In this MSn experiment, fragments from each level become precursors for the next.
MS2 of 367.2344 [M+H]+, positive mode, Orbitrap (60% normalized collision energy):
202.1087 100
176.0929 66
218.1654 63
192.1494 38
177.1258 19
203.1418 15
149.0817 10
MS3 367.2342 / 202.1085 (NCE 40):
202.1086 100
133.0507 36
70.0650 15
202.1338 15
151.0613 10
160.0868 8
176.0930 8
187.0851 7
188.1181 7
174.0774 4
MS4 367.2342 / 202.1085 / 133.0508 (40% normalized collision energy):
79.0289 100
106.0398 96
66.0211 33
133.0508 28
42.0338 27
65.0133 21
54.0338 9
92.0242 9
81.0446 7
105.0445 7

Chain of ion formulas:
C19H27N8+, minus C9H15N3 gives C10H12N5+, minus C4H7N gives C6H5N4+
FORMULA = C19H26N8
SMILES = Cc1nc(N2CCN(c3ncnc4ncn(C)c34)CC2)cc(C(C)(C)C)n1
